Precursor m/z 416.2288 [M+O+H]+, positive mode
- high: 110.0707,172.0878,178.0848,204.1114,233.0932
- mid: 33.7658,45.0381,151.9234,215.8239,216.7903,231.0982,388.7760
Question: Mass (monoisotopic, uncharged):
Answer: 399.2270
Question: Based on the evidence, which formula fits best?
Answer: C21H29N5O3
Question: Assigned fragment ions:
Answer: 233.0932 C12H13N2O3+; 204.1114 C11H14N3O+; 178.0848 C10H12NO2+; 172.0878 C10H10N3+; 110.0707 C5H8N3+
Question: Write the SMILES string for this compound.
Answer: COC1CC(CNC(=O)c2cccnc2OCC(C)C)N(c2cc(C)ncn2)C1
Question: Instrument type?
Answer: Bruker timsTOF Pro 2
Question: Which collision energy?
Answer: 40 eV
Question: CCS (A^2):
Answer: 203.7
